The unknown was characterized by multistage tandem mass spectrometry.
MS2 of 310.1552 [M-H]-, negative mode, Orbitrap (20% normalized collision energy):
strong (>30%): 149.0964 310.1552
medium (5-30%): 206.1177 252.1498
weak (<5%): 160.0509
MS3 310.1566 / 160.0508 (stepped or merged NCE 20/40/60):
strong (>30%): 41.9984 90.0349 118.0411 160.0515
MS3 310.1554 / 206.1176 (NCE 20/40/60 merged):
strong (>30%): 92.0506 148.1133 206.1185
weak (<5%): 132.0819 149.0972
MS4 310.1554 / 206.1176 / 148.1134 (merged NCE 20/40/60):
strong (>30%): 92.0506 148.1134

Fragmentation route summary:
C18H20N3O2-, minus C10H14O gives C8H6N3O-
C18H20N3O2-, minus C6H4N2 gives C12H16NO2-, minus C2H2O2 gives C10H14N-
1. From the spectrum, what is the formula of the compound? C18H21N3O2
2. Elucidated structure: CC(C)(C)c1ccccc1OCC(=O)NN=Cc1ccncc1
3. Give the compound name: 2-(2-tert-butylphenoxy)-N'-(4-pyridinylmethylene)acetohydrazide
